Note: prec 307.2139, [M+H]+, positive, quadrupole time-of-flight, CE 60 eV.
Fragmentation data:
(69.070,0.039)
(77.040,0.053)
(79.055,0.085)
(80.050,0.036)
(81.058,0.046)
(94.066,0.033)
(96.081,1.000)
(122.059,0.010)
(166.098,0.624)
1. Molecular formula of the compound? C16H26N4O2
2. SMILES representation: CC(C)CN(C(=O)Cn1nc2n(c1=O)CCCCC2)C1CC1
